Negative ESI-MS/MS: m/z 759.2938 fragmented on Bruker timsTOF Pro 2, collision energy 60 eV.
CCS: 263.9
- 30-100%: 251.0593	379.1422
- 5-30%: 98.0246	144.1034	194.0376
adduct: [2M-H]-
formula: C19H25ClN2O4
fragments: 379.1422 C19H24ClN2O4-; 251.0593 C12H12ClN2O2-; 194.0376 C10H9ClNO-; 144.1034 C7H14NO2-; 98.0246 C4H4NO2-
groups: carboxylic acid, amide, lactam, benzene ring, aryl chloride
smiles: O=C(O)C(CC)(CC)CNC(=O)C1CC(=O)N(C)C1c1cccc(Cl)c1
